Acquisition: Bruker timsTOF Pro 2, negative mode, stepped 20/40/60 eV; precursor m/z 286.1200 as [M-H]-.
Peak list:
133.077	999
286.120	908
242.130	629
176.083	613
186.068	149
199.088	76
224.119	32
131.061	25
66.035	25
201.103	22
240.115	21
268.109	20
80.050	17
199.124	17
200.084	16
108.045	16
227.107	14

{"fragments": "242.130 C14H16N3O-, 199.088 C12H11N2O-, 186.068 C10H8N3O-, 176.083 C9H10N3O-, 133.077 C8H9N2-", "formula": "C15H17N3O3", "smiles": "Cc1nc(C2CC2)ncc1C(=O)NC1CC2(C(=O)O)CC12"}
